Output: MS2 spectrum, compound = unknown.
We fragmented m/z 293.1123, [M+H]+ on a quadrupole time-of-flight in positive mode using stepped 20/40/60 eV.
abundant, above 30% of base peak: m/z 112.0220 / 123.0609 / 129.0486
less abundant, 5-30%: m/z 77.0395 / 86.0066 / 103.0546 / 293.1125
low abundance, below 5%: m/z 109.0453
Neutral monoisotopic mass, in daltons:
292.1046
Looking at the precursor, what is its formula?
C15H18FN2OS+
MS2 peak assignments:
129.0486 C5H9N2S+; 123.0609 C8H8F+; 112.0220 C5H6NS+
What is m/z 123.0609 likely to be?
C8H8F+
Which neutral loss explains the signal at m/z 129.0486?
C10H9FO
Key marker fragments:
109.0453 = fluorobenzyl
Which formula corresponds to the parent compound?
C15H17FN2OS
Unsaturation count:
8
Which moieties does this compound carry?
amide, benzene ring, thiazole, aryl fluoride
Assigned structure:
CC(CC(=O)NC(C)c1nccs1)c1ccc(F)cc1
